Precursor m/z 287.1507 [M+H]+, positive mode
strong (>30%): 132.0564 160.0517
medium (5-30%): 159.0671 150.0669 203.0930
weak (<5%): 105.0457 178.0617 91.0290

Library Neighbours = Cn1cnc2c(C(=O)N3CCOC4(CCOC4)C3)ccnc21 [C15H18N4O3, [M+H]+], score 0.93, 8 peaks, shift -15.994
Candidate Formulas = C15H18N4O2 (+1.6 ppm), C12H19FN4O3 (-2.4 ppm), C12H22ClF3N2 (+3.7 ppm), C14H23ClN2O2 (-4.8 ppm), C8H23N4O5P (+9.8 ppm); 23 CHNOPSFCl formulas within 10 ppm
Formula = C15H18N4O2
Fragments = 203.0930 C10H11N4O+, 160.0517 C8H6N3O+, 159.0671 C8H7N4+, 132.0564 C7H6N3+
Smiles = c1nc2c(C(=O)N3CCOC(C4CC4)C3)ccnc2n1C
Instrument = Bruker timsTOF Pro 2
Collision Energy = 40 eV
Ccs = 168.8
